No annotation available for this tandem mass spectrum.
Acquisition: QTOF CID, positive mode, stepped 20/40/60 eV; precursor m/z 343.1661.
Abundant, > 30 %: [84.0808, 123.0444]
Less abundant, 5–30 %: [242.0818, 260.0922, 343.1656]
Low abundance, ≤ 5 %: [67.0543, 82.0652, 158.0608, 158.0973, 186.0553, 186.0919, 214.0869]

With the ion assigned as [M+H]+, the free molecule has mass 343.1661 - 1.0073 = 342.1588.
Within 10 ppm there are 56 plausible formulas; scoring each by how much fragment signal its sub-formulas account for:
C12H22N8O2S +0.5 ppm, 89%
C19H22N2O4 +2.5 ppm, 100%
C14H23ClN6O2 +5.0 ppm, 96%
C13H23N6O3P +5.5 ppm, 88%
C19H22N2O4 (+2.5 ppm, RDBE 10) gives the best fit to the product ions.
Consistent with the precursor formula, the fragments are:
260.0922 C14H14NO4+, loss of C5H9N
242.0818 C14H12NO3+, loss of C5H11NO
123.0444 C7H7O2+, loss of C12H16N2O2
84.0808 C5H10N+, loss of C14H13NO4; tetrahydropyridinium (piperidine type)
Compound: CCc1ccc(C(=O)Nc2cccc(C(=O)OC3CCNCC3)c2)o1; Formula: C19H22N2O4
